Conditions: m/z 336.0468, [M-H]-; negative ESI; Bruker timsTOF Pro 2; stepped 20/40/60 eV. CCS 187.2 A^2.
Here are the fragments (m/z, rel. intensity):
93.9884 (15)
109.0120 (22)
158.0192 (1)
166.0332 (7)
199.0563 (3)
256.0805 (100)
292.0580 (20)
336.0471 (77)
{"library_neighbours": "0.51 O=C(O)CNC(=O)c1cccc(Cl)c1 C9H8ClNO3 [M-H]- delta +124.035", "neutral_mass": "337.0539", "candidate_formulas": "C13H10F2N5O2P (+0.2 ppm), C16H16ClNO3S (+0.4 ppm), C7H15ClF2N5O4P (+6.7 ppm), C12H12ClN7OS (+8.4 ppm), C10H14F2N5O2PS (-9.8 ppm); 97 CHNOPSFCl formulas within 10 ppm", "formula": "C16H16ClNO3S", "neutral_losses": "CO2 (carbon dioxide) to 292.0580", "name": "4-{[3-(5-chlorothiophen-2-yl)-N-methylpropanamido]methyl}benzoic acid", "smiles": "Clc1ccc(CCC(=O)N(C)Cc2ccc(C(=O)O)cc2)s1"}
